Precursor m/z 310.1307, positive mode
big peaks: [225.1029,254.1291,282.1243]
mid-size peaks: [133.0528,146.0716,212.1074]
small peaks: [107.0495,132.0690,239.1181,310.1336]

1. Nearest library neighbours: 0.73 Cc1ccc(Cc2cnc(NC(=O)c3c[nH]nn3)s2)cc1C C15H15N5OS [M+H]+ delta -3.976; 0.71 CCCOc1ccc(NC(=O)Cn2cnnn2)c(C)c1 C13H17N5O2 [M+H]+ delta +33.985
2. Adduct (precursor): [M+H]+
3. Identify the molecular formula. C16H15N5O2
4. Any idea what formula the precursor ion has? C16H16N5O2+
5. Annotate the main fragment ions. 212.1074 C14H14NO+
6. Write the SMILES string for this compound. c1cc(NC(=O)Cn2cnnn2)ccc1Oc1cccc(C)c1
7. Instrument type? Bruker timsTOF Pro 2
8. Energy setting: 20 eV
9. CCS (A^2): 187.2
